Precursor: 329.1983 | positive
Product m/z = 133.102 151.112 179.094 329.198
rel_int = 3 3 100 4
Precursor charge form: [M+H]+. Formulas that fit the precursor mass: C12H30Cl2N6 (+0.4 ppm), C18H24N4O2 (+3.3 ppm), C15H28ClF3N2 (+5.2 ppm), C13H24F4N4O (+7.3 ppm); 27 CHNOPSFCl formulas within 10 ppm. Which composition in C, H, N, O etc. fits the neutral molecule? C18H24N4O2. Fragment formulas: 179.094 C8H11N4O+; 133.102 C10H13+. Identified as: N-{5,6-dimethyl-4-oxo-1H,4H,5H-pyrazolo[4,3-c]pyridin-3-yl}-2-(1-ethenylcyclohexyl)acetamide. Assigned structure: C=CC1(CC(=O)Nc2n[nH]c3cc(C)n(C)c(=O)c23)CCCCC1. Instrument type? Bruker timsTOF Pro 2. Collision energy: 20 eV. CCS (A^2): 181.4.
